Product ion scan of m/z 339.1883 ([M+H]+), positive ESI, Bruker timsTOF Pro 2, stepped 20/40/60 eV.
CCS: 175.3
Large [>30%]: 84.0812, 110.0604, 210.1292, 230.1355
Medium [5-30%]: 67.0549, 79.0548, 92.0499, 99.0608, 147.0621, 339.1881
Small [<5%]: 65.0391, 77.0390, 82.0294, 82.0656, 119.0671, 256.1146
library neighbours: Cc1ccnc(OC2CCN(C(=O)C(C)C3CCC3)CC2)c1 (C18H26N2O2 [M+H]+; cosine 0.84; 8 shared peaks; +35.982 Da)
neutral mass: 338.1806
candidate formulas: C18H24F2N2O2 (+1.3 ppm), C13H25ClF2N6 (+3.8 ppm), C24H22N2 (+8.1 ppm), C17H26N2O5 (-9.3 ppm); 35 CHNOPSFCl formulas within 10 ppm
formula: C18H24F2N2O2
fragments: 230.1355 C12H18F2NO+; 210.1292 C12H17FNO+; 147.0621 C7H9F2O+; 110.0604 C6H8NO+; 99.0608 C6H8F+; 92.0499 C6H6N+; 84.0812 C5H10N+; 79.0548 C6H7+
smiles: Cc1ccnc(OC2CCN(C(=O)C3CCCCC3(F)F)CC2)c1
